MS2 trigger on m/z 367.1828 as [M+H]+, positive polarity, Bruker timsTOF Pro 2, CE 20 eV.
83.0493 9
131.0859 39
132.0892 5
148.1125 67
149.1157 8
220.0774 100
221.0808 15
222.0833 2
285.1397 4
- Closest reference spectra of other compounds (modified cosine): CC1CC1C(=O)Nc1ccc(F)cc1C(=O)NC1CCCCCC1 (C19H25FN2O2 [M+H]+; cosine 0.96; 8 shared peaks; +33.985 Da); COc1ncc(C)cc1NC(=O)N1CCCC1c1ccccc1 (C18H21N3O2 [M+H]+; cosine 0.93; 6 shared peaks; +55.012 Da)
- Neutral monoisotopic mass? 366.1744
- Which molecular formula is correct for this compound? C22H23FN2O2
- What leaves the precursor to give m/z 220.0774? C10H13N
- Please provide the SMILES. CC1CC1C(=O)Nc1ccc(F)cc1C(=O)NC1CCc2ccccc2C1
- Which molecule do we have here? 5-fluoro-2-(2-methylcyclopropaneamido)-N-(1,2,3,4-tetrahydronaphthalen-2-yl)benzamide
